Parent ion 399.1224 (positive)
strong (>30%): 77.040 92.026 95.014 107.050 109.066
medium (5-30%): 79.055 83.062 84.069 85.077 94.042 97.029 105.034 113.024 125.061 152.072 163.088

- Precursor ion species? [M+H]+
- Formula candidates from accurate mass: C17H22N2O7S (+0.9 ppm), C19H19N4O4P (+1.8 ppm), C15H17ClF2N8O (-7.7 ppm), C11H20F2N8O2S2 (+8.2 ppm), C26H16F2O2 (+8.3 ppm); 188 CHNOPSFCl formulas within 10 ppm
- Proposed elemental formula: C17H22N2O7S
- Annotate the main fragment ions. 163.088 C9H11N2O+; 109.066 C7H9O+; 107.050 C7H7O+; 95.014 C5H3O2+; 92.026 C6H4O+; 85.077 C4H9N2+; 83.062 C4H7N2+; 77.040 C6H5+
- Which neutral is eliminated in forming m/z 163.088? C8H12O6S
- Which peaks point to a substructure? 77.040 = phenyl
- In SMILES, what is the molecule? COc1ccc(OC)c(S(=O)(=O)N2CCN(C(=O)C3(C(=O)O)CC3)CC2)c1
- MS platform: Bruker timsTOF Pro 2
- Collision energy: 60 eV
- CCS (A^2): 187.5
